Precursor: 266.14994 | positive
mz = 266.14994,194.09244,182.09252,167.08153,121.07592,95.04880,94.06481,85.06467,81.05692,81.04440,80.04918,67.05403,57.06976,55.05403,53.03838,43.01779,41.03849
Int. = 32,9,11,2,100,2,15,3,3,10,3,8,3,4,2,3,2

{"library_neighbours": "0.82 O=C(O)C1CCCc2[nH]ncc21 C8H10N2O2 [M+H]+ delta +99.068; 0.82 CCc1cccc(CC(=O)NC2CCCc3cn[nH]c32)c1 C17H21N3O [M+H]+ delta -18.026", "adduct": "[M+H]+", "candidate_formulas": "C13H19N3O3 (+0.1 ppm), C11H21F2N3S (+0.9 ppm), C8H20ClN7O (+3.3 ppm), C10H20FN3O4 (-4.2 ppm); 5 CHNOPSFCl formulas within 5 ppm", "formula": "C13H19N3O3", "precursor_ion": "C13H20N3O3+", "diagnostic_ions": "57.06976 = butyl cation", "smiles": "O=C(NOC1CCOCC1)C1CCCc2ccnn21", "instrument": "Orbitrap ID-X", "collision_energy": "NCE 20/30/60 merged"}
